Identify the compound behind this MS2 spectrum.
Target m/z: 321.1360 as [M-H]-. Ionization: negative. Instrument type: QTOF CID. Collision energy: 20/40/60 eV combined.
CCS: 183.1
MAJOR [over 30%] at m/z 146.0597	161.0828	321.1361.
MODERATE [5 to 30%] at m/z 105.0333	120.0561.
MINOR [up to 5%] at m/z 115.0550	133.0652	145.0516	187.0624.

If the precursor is [M-H]-, then M = 321.1360 + 1.0073 = 322.1433 Da.
10 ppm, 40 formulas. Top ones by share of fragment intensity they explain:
C18H18N4O2 +0.9 ppm, 100%
C11H18N10S -1.2 ppm, 100%
C13H19ClN8 +3.6 ppm, 100%
C17H22O6 +5.1 ppm, 100%
C14H14N10 +9.3 ppm, 100%
Product-ion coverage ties C18H18N4O2 with C17H22O6; formula assigned as C18H18N4O2 (+0.9 ppm, RDBE 12).
Fragment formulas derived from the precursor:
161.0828 C8H9N4-, loss of C10H8O2
146.0597 C9H8NO-, loss of C9H9N3O
133.0652 C9H9O-, loss of C9H8N4O
105.0333 C7H5O-, loss of C11H12N4O
Portions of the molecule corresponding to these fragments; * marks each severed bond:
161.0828 *Nc1cnc2c(c1)c(C)nn2C
133.0652 *C1OCCc2ccccc21
The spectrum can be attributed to N-{1,3-dimethyl-1H-pyrazolo[3,4-b]pyridin-5-yl}-3,4-dihydro-1H-2-benzopyran-1-carboxamide, C18H18N4O2, Cc1nn(C)c2ncc(NC(=O)C3OCCc4ccccc43)cc12.
